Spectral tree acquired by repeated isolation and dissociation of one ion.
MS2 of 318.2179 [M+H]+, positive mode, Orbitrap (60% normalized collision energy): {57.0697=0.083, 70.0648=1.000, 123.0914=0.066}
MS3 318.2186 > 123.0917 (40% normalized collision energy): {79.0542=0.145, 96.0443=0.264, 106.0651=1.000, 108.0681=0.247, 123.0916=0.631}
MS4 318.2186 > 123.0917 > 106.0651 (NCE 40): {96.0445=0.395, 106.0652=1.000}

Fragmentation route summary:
C18H28N3O2+ -(C11H17NO2)-> C7H11N2+ -(H3N)-> C7H8N+
formula	C18H27N3O2
smiles	CCc1cccnc1NC(=O)C1CCCN1C(=O)CC(C)(C)C
